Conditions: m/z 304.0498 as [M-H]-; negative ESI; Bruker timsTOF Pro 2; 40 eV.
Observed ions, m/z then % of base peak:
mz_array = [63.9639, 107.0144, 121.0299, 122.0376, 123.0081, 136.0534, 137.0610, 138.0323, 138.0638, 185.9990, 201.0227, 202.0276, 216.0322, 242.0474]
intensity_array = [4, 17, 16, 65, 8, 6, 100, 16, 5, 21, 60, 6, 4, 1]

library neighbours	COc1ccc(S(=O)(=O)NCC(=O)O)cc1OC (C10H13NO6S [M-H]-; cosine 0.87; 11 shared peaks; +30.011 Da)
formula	C11H15NO7S
groups	carboxylic acid, alcohol, methoxy, sulfonamide, benzene ring
smiles	COc1ccc(S(=O)(=O)NC(CO)C(=O)O)cc1OC
name	2-(3,4-dimethoxybenzenesulfonamido)-3-hydroxypropanoic acid
